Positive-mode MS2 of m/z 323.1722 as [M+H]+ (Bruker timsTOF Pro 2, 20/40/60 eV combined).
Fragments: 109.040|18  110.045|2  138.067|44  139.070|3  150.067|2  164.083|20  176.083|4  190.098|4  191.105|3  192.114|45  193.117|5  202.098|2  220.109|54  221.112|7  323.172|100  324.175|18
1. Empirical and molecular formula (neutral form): C15H22N4O4
2. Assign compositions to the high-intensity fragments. 220.109 C11H14N3O2+; 192.114 C10H14N3O+; 190.098 C10H12N3O+; 176.083 C9H10N3O+; 164.083 C8H10N3O+; 138.067 C6H8N3O+; 109.040 C5H5N2O+
3. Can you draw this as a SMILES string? C1CC(C(=O)N(C)CCC(=O)O)CCN1c1nccc(OC)n1
